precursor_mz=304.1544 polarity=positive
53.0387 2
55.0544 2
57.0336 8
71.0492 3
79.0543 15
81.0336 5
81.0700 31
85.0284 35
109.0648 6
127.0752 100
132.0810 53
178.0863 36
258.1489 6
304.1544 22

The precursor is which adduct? [M+H]+
Neutral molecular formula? C17H21NO4
Structure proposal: O=C(O)C1c2ccccc2CCN1C(=O)CCC1CCCO1
Instrument: Orbitrap ID-X
CE: NCE 20/30/60 merged
